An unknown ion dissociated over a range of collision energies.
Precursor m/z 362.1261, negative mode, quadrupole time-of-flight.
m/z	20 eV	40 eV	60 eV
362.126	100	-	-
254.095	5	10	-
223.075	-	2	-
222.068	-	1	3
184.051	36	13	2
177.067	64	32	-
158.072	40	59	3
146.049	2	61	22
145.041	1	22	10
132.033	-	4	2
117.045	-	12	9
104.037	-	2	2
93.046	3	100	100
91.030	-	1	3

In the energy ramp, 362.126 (C19H16N5O3-) starts as the base peak and 93.046 (C5H5N2-) ends as it.
Question: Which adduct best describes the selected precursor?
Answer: [M-H]-
Question: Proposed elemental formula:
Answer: C19H17N5O3
Question: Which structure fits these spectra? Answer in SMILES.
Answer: COCc1nc2cc(NC(=O)c3cnn(-c4ccccn4)c3C)ccc2o1
